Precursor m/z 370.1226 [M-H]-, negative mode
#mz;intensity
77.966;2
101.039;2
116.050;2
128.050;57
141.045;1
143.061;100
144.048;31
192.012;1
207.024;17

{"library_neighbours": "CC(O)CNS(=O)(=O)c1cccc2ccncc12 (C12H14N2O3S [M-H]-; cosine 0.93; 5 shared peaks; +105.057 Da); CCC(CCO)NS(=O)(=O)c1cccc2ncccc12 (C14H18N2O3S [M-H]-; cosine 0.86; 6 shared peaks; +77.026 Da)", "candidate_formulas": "C19H21N3O3S (-1.3 ppm), C13H20F3N3O6 (-1.5 ppm), C17H26NO4PS (-5.8 ppm); 96 CHNOPSFCl formulas within 10 ppm", "formula": "C19H21N3O3S", "fragments": "143.061 C9H7N2-, 128.050 C9H6N-", "smiles": "Cc1c(C2CCCCC2)noc1NS(=O)(=O)c1cccc2cnccc12", "name": "N-(3-cyclohexyl-4-methyl-1,2-oxazol-5-yl)isoquinoline-5-sulfonamide", "instrument": "Bruker timsTOF Pro 2", "collision_energy": "60 eV", "ccs": "191.6"}
